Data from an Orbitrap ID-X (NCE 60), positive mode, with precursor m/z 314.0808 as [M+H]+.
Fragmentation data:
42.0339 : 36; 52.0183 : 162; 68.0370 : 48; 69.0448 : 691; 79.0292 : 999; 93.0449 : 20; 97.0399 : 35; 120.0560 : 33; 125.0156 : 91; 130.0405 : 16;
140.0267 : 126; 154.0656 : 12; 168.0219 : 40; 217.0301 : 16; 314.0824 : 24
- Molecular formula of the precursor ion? C15H13ClN5O+
- Deduce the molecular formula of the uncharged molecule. C15H12ClN5O
- Identify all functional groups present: amide; benzene ring; imidazole; aryl chloride
- Which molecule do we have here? N-(3-chloro-2-methylphenyl)-6-(1H-imidazol-1-yl)pyridazine-3-carboxamide
- SMILES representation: Cc1c(Cl)cccc1NC(=O)c1ccc(-n2ccnc2)nn1
